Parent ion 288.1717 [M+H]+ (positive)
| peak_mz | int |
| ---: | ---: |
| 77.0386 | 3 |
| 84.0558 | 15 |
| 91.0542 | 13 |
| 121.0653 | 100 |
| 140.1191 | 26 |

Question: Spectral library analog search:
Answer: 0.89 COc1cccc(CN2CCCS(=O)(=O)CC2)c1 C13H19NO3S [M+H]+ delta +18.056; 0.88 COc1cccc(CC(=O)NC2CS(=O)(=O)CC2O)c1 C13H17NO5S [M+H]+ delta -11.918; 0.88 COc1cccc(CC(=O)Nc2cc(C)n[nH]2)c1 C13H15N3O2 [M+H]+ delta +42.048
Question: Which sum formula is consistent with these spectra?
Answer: C16H21N3O2
Question: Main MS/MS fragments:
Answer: 140.1191 C7H14N3+; 121.0653 C8H9O+; 91.0542 C7H7+; 84.0558 C3H6N3+; 77.0386 C6H5+
Question: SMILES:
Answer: O(C)c1cccc(CC(=O)Nc2cc(C(C)(C)C)n[nH]2)c1
Question: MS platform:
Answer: Bruker timsTOF Pro 2
Question: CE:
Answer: 40 eV
Question: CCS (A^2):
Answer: 175.9
